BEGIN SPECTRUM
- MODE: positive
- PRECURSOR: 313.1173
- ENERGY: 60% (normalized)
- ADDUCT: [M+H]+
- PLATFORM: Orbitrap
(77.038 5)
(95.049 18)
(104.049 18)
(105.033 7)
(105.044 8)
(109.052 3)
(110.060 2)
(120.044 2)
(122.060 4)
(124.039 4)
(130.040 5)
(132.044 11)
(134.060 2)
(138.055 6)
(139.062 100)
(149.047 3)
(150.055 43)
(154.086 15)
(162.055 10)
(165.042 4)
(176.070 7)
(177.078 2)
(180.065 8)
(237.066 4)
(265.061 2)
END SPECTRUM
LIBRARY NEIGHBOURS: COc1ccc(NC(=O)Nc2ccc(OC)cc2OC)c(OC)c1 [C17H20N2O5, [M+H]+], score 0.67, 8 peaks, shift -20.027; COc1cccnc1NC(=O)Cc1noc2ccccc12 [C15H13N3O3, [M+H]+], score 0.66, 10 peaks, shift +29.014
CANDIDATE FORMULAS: C11H17N6O3P (+0.2 ppm), C8H15F3N8S (+2.5 ppm), C16H19F2O2P (+3.0 ppm), C17H16N2O4 (-3.2 ppm); 27 CHNOPSFCl formulas within 5 ppm
FORMULA: C17H16N2O4
PRECURSOR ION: C17H17N2O4+
FRAGMENTS: 180.065 C9H10NO3+, 162.055 C9H8NO2+, 154.086 C8H12NO2+, 150.055 C8H8NO2+, 139.062 C7H9NO2+, 132.044 C8H6NO+, 104.049 C7H6N+, 95.049 C6H7O+
RDBE: 11
SMILES: N(C(=O)Cc1noc2ccccc12)c1cc(OC)ccc1OC
